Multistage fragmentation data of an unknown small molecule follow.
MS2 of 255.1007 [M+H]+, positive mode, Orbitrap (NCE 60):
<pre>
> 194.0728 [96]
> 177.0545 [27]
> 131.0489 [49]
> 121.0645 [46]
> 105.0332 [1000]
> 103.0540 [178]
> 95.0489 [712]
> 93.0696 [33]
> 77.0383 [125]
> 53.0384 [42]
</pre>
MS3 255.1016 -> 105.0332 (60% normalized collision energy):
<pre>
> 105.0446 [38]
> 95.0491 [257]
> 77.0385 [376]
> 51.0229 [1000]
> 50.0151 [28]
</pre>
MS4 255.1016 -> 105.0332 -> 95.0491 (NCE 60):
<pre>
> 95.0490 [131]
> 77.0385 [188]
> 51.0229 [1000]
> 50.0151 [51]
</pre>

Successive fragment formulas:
C16H15O3+ -(C9H10O2)-> C7H5O+
Anyone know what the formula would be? C16H14O3. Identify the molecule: Dexketoprofen. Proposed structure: CC(C(=O)O)c1cccc(C(=O)c2ccccc2)c1.
